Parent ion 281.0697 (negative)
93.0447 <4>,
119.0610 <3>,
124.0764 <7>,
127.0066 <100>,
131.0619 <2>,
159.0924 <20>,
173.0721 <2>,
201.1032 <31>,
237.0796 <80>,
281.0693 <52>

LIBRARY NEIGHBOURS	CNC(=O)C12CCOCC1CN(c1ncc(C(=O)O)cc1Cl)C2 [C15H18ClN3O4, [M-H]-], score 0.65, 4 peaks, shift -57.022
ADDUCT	[M-H]-
FORMULA	C13H15ClN2O3
FRAGMENTS	237.0796 C12H14ClN2O-; 201.1032 C12H13N2O-; 127.0066 C5H4ClN2-
NEUTRAL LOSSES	CO2 (carbon dioxide) to 237.0796
GROUPS	carboxylic acid, alcohol, pyridine, aryl chloride
SMILES	O=C(O)c1cnc(NC2CC(O)C23CCC3)c(Cl)c1
INSTRUMENT	Bruker timsTOF Pro 2
COLLISION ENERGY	stepped 20/40/60 eV
CCS	193.6
